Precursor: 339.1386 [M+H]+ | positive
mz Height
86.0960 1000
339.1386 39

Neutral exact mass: 338.1314. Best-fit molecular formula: C17H18N6S. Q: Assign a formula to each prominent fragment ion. 86.0960 C5H12N+. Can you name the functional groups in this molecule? tertiary amine, benzene ring, pyridine. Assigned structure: CCN(CC)Cc1nnc2sc(-c3ccc4ccccc4n3)nn12. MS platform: Orbitrap ID-X. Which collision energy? 20% (normalized).
